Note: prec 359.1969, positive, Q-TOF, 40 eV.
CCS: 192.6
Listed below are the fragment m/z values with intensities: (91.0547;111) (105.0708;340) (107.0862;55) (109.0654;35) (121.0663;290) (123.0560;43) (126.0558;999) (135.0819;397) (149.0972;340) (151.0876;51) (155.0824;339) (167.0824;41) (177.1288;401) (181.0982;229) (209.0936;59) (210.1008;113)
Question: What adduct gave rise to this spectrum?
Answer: [M+H]+
Question: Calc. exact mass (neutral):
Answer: 358.1893
Question: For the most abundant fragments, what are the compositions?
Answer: 177.1288 C12H17O+, 135.0819 C9H11O+, 126.0558 C6H8NO2+
Question: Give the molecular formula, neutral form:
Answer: C20H26N2O4
Question: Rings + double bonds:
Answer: 9
Question: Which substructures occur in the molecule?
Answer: amide, alcohol, benzene ring
Question: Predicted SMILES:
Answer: Cc1ccc(C(C)C)c(OC(C)C(=O)N2CC(c3cc(CO)on3)C2)c1
